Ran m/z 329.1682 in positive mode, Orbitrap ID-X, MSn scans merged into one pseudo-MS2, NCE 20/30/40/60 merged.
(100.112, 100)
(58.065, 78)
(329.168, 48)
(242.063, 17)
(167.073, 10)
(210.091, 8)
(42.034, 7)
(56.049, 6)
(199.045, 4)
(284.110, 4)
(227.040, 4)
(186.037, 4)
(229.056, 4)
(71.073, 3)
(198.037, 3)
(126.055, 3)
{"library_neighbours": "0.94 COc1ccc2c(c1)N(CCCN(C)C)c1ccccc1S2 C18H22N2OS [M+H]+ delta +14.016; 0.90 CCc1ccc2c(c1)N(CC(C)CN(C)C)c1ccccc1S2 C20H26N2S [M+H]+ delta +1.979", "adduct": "[M+H]+", "neutral_mass": "328.1609", "formula": "C19H24N2OS", "fragments": "242.063 C14H12NOS+, 210.091 C14H12NO+, 167.073 C12H9N+, 100.112 C6H14N+, 58.065 C3H8N+", "rdbe": "9", "smiles": "N1(CC(C)CN(C)C)c2ccccc2Sc2ccc(OC)cc21", "name": "Levomepromazine"}
